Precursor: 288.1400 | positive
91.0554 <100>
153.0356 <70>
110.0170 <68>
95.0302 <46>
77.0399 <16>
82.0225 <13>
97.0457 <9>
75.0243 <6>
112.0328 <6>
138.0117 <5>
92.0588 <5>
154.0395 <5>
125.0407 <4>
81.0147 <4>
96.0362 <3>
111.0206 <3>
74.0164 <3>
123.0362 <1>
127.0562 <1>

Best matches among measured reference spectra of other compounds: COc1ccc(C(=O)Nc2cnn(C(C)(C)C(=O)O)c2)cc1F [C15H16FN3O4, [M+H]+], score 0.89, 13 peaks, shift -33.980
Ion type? [M+H]+
Which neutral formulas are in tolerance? C11H24Cl2FN3 (-1.4 ppm), C17H18FNO2 (+2.0 ppm), C11H20F3NO4 (-6.0 ppm), C12H18F5NO (+6.5 ppm), C9H23ClFN5S (-6.8 ppm); 23 CHNOPSFCl formulas within 10 ppm
Molecular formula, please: C17H18FNO2
Looking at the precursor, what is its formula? C17H19FNO2+
Resolved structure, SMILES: COc1ccc(C(=O)NCCCc2ccccc2)c(F)c1
MS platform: Bruker timsTOF Pro 2
Collision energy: 60 eV
Collision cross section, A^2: 161.6
